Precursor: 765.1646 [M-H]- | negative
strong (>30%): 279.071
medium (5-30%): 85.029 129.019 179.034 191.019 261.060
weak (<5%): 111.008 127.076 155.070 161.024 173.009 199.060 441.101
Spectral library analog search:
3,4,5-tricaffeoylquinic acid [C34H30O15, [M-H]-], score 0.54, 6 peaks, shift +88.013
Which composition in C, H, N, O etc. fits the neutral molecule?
C37H34O18
Interpreted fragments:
199.060 C9H11O5-; 179.034 C9H7O4-; 161.024 C9H5O3-; 129.019 C5H5O4-; 85.029 C4H5O2-
Signature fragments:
179.034 = caffeate
Identify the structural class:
Carboxylic acids and derivatives / Hexacarboxylic acids and derivatives
Top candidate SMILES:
CC(C)C(=O)OC(C(=O)O)C(OC(=O)C=Cc1ccc(O)c(O)c1)C(OC(=O)C=Cc1ccc(O)c(O)c1)C(OC(=O)C=Cc1ccc(O)c(O)c1)C(=O)O
Common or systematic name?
2,3,4-tris[[(E)-3-(3,4-dihydroxyphenyl)prop-2-enoyl]oxy]-5-(2-methylpropanoyloxy)hexanedioic acid
Which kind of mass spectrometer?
Orbitrap ID-X
CE:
NCE 30%
